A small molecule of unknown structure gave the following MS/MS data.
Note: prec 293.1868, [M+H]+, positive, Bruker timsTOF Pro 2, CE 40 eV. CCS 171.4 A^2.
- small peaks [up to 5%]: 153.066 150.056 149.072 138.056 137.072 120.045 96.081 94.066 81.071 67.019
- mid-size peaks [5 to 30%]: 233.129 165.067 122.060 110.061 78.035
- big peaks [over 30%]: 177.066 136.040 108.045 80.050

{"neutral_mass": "292.1787", "precursor_ion": "C16H25N2O3+", "fragments": "177.066 C9H9N2O2+; 165.067 C8H9N2O2+; 136.040 C7H6NO2+; 122.060 C7H8NO+; 110.061 C6H8NO+; 108.045 C6H6NO+; 80.050 C5H6N+; 78.035 C5H4N+", "formula": "C16H24N2O3", "rdbe": "6", "groups": "amide; pyridine", "smiles": "CCCOC1CCCN(C(=O)c2ccn(C)c(=O)c2)CC1"}
